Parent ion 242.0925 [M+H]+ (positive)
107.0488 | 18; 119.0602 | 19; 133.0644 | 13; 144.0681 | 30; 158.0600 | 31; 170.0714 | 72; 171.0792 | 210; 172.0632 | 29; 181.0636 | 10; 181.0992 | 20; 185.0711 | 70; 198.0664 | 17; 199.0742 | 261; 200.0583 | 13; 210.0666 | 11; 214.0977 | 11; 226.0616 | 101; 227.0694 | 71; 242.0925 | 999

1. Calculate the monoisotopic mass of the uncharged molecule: 241.0851
2. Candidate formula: C13H11N3O2
3. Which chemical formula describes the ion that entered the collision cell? C13H12N3O2+
4. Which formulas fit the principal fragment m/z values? 227.0694 C12H9N3O2+, 226.0616 C12H8N3O2+, 185.0711 C11H9N2O+, 171.0792 C10H9N3+, 170.0714 C10H8N3+
5. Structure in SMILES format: c12cc(OC)ccc1NC(=O)C2=Cc1cnc[nH]1
6. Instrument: Orbitrap ID-X
7. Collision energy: NCE 15/20/45/60 merged
